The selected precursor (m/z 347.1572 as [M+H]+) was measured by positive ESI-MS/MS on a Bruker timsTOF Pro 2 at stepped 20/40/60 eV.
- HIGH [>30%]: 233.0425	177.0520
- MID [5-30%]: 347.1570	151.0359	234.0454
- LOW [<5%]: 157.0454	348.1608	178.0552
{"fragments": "233.0425 C13H7F2O2+; 177.0520 C11H7F2+; 157.0454 C11H6F+", "formula": "C19H20F2N2O2", "groups": "amide, secondary amine, benzene ring, piperidine, aryl fluoride", "smiles": "CNC1CCN(C(=O)c2ccc(Oc3ccc(F)cc3F)cc2)CC1"}
